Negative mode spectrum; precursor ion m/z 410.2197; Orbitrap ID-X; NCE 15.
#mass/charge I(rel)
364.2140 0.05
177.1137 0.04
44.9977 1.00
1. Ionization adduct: [M+HCOO]-
2. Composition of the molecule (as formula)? C21H27N5O
3. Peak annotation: 364.2140 C21H26N5O-
4. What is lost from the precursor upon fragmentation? CH2O2 (formic acid from the adduct) to 364.2140
5. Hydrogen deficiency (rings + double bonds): 11
6. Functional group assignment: urea, benzene ring, piperazine
7. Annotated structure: C=CCCC(NC(=O)N1CCN(c2nccnc2C)CC1)c1ccccc1
